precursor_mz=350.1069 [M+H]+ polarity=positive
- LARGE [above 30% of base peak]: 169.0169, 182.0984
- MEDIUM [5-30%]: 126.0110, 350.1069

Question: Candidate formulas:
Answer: C14H20FNO6S (+0.2 ppm), C8H19ClF2N7O2P (+0.5 ppm), C17H17ClFN3O2 (+0.8 ppm), C13H23Cl2F2NO3 (-7.7 ppm); 82 CHNOPSFCl formulas within 10 ppm
Question: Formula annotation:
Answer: C17H17ClFN3O2
Question: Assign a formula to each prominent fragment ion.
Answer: 182.0984 C10H13FNO+, 126.0110 C6H5ClN+
Question: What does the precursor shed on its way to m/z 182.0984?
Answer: C7H5ClN2O
Question: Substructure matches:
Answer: urea; benzene ring; pyridine; morpholine; aryl fluoride; aryl chloride
Question: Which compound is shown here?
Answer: N-[(5-chloropyridin-2-yl)methyl]-2-(3-fluorophenyl)morpholine-4-carboxamide
Question: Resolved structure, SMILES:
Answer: O=C(NCc1ccc(Cl)cn1)N1CCOC(c2cccc(F)c2)C1
Question: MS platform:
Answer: Bruker timsTOF Pro 2
Question: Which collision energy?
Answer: 20 eV
Question: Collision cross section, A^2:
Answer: 181.5
